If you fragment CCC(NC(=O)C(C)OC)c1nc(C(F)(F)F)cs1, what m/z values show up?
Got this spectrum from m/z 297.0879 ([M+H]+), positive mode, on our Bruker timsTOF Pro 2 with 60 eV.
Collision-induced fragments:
# > 30 %
174.0186 [C7H6F2NS+], 165.9934 [C5H3F3NS+], 106.9763, 86.9701
# 5–30 %
194.0256 [C7H7F3NS+], 154.0122 [C7H5FNS+], 141.0385, 133.9871 [C4H2F2NS+], 130.0460, 127.0015, 124.0215 [C6H6NS+], 123.0137 [C6H5NS+], 122.0208, 97.0103, 96.0058, 92.0494 [C6H6N+]
Ion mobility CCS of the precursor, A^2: 158.2
